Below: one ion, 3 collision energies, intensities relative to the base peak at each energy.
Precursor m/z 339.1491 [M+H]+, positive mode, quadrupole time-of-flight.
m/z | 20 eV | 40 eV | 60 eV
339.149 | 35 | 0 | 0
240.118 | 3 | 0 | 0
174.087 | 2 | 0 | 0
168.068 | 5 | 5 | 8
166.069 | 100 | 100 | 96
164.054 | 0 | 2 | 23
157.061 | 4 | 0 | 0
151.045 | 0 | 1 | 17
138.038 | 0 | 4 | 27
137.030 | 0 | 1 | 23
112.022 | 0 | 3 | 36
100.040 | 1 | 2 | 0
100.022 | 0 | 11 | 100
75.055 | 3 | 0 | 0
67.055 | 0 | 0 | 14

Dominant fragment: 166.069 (C9H12NS+) at low energy, 100.022 (C4H6NS+) at high energy.
fragments: 166.069 C9H12NS+, 164.054 C9H10NS+, 151.045 C8H9NS+, 138.038 C7H8NS+, 137.030 C7H7NS+, 112.022 C5H6NS+, 100.022 C4H6NS+, 67.055 C5H7+
formula: C15H22N4O3S
smiles: CC(=O)NCC(=O)NCC(=O)NC1(c2nc(C)cs2)CCCC1
